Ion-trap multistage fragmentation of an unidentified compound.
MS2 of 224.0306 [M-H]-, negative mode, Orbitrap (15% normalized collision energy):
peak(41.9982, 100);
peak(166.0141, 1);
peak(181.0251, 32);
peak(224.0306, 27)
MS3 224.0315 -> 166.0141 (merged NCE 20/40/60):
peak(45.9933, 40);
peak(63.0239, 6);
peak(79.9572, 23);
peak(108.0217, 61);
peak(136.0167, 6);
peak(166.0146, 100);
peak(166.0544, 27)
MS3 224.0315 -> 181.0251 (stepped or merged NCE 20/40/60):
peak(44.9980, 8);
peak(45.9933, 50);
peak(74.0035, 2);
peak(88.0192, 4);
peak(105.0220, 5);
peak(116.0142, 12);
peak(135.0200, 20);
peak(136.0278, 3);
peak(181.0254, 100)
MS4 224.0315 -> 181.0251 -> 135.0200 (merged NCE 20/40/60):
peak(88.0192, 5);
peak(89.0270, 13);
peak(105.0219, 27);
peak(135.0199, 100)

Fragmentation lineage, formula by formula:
C8H6N3O5- -(CH2N2O)-> C7H4NO4-
C8H6N3O5- -(CHNO)-> C7H5N2O4- -(CH2O2)-> C6H3N2O2-
formula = C8H7N3O5
class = Benzenoids > Benzene and substituted derivatives > Toluenes
smiles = Cc1c(C(N)=O)cc([N+](=O)[O-])cc1[N+](=O)[O-]
name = dinitolmide
